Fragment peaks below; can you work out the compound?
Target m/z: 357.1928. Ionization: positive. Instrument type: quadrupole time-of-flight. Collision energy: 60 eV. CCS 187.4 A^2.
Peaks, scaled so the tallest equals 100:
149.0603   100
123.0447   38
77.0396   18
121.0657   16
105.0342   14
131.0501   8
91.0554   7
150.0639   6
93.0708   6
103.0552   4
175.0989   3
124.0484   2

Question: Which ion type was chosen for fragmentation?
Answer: [M+H]+
Question: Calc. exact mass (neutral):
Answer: 356.1848
Question: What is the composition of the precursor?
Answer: C19H25N4O3+
Question: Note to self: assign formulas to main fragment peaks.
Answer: 149.0603 C9H9O2+; 131.0501 C9H7O+; 123.0447 C7H7O2+; 121.0657 C8H9O+; 105.0342 C7H5O+; 93.0708 C7H9+; 91.0554 C7H7+; 77.0396 C6H5+
Question: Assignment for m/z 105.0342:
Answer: C7H5O+
Question: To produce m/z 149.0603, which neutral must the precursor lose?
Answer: C10H16N4O
Question: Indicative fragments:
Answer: 91.0554 = benzyl/tropylium, 77.0396 = phenyl
Question: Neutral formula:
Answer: C19H24N4O3
Question: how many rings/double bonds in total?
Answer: 10
Question: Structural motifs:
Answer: methoxy; tertiary amine; benzene ring; pyrrolidine
Question: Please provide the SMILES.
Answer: COC1CC(c2nc(C3CC3)n[nH]2)N(Cc2ccc3c(c2)OCCO3)C1
